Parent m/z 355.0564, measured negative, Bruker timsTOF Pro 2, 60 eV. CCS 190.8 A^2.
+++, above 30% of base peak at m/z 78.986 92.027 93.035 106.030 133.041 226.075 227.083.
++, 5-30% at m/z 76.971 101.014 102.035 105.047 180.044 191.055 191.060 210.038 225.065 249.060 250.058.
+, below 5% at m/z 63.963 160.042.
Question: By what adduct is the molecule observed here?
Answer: [M-H]-
Question: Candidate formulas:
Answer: C15H14F2N2O4S (-1.6 ppm), C10H17F4O7P (-3.2 ppm), C11H20Cl2F2O6 (+8.9 ppm); 145 CHNOPSFCl formulas within 10 ppm
Question: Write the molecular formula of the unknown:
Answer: C15H14F2N2O4S
Question: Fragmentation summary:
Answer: 227.083 C13H11N2O2-, 226.075 C13H10N2O2-, 133.041 C7H5N2O-, 106.030 C6H4NO-, 93.035 C6H5O-, 92.027 C6H4O-, 78.986 CH3O2S-, 76.971 CHO2S-
Question: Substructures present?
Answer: amide; aniline nitrogen; sulfonamide; benzene ring
Question: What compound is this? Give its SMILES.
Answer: CS(=O)(=O)Nc1ccc(NC(=O)c2cccc(OC(F)F)c2)cc1
